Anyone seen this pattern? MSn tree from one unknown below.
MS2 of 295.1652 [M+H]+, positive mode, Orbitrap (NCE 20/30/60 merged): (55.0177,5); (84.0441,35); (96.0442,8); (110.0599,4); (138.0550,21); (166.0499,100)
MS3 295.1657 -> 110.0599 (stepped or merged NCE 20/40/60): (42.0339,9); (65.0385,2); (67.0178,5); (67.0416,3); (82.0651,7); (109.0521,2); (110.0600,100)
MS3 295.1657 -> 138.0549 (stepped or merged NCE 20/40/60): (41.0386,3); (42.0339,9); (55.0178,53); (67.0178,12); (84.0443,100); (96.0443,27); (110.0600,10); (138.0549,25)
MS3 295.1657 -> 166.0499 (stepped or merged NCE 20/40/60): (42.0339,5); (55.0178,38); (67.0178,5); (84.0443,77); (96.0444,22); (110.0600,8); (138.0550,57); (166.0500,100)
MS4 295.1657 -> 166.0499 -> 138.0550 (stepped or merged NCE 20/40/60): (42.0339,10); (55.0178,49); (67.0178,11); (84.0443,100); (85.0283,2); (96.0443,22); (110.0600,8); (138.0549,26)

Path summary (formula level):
C15H23N2O4+ -(C9H15NO3)-> C6H8NO+
C15H23N2O4+ -(C8H15NO2)-> C7H8NO2+
C15H23N2O4+ -(C7H15NO)-> C8H8NO3+ -(CO)-> C7H8NO2+
Give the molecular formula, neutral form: C15H22N2O4
Connectivity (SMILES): n1(CC(=O)NC2(CC)CCOCC2)c(C)cc(O)cc1=O
